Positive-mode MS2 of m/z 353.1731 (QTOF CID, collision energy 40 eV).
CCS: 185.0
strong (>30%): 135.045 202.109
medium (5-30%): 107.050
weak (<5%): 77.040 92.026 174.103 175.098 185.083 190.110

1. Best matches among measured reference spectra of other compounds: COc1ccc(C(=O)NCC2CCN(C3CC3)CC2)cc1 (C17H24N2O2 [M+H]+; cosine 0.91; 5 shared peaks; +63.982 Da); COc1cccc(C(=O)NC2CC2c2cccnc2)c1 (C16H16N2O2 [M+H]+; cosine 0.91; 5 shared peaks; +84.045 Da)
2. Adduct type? [M+H]+
3. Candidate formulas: C16H33O2PS2 (-0.4 ppm), C18H20N6O2 (+3.0 ppm), C12H22F2N6O4 (-3.5 ppm), C14H25F5O4 (-4.2 ppm), C18H22F6 (+9.2 ppm); 57 CHNOPSFCl formulas within 10 ppm
4. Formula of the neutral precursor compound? C18H20N6O2
5. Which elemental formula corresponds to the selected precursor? C18H21N6O2+
6. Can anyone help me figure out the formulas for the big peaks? 202.109 C10H12N5+; 175.098 C9H11N4+; 135.045 C8H7O2+; 107.050 C7H7O+; 77.040 C6H5+
7. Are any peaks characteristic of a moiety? 135.045 = methylenedioxybenzyl or methoxybenzoyl, 77.040 = phenyl
8. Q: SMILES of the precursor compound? n1c(C2CN(C(=O)c3ccc(OC)cc3)Cc3cn[nH]c32)n[nH]c1CC
9. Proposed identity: 3-ethyl-5-[5-(4-methoxybenzoyl)-2H,4H,5H,6H,7H-pyrazolo[4,3-c]pyridin-7-yl]-4H-1,2,4-triazole
